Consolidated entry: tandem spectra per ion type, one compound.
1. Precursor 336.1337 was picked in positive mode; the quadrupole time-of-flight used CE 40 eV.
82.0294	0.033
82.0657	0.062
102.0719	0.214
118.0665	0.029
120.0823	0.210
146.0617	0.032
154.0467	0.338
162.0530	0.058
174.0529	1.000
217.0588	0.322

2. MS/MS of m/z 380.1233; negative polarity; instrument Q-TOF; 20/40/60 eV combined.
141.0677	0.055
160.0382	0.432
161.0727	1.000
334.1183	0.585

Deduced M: 335.1264 from 336.1337 as [M+H]+; 335.1251 from 380.1233 as [M+HCOO]-.
formula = C14H17F4N3O2
fragments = from the [M+H]+ precursor, 217.0588 C9H8F3N2O+; 174.0529 C8H7F3N+; 154.0467 C8H6F2N+; 120.0823 C5H11FNO+; 102.0719 C5H9FN+
name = 4-fluoro-2-(hydroxymethyl)-N-{2-[6-(trifluoromethyl)pyridin-2-yl]ethyl}pyrrolidine-1-carboxamide
smiles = O=C(NCCc1cccc(C(F)(F)F)n1)N1CC(F)CC1CO
